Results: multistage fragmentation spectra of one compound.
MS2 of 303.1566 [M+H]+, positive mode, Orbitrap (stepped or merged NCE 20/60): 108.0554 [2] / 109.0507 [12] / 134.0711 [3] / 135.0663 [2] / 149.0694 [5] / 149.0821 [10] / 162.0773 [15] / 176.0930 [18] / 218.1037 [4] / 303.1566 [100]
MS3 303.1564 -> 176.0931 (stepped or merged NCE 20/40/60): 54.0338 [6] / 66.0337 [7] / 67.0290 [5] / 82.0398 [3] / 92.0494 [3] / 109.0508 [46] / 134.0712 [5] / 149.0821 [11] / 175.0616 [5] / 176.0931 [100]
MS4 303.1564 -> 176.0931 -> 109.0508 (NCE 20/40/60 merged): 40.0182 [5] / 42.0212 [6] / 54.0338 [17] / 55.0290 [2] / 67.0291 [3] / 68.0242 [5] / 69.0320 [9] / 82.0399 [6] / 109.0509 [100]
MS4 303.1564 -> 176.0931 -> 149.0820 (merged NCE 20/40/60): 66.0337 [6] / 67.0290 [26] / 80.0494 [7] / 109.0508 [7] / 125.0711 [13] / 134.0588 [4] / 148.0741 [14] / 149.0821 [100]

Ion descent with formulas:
C14H19N6O2+ -(C6H9NO2)-> C8H10N5+ -(CHN)-> C7H9N4+
Formula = C14H18N6O2
Smiles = Cc1cc(N2CCOC(C(=O)NC3CC3)C2)n2ncnc2n1
